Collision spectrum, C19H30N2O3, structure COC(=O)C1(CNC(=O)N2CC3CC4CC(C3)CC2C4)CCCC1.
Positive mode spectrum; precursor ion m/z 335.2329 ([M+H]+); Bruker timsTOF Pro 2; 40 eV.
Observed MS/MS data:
79.054 47
93.070 109
107.086 98
121.101 42
135.117 958
150.128 204
178.123 999
275.212 35
303.207 169
